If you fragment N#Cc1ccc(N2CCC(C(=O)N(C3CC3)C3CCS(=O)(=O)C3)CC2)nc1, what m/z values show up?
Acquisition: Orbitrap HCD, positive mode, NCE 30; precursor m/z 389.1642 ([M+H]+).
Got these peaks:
m/z 132.0556(15%) [C7H6N3+] 186.1026(40%) [C11H12N3+] 214.0975(100%) [C12H12N3O+].
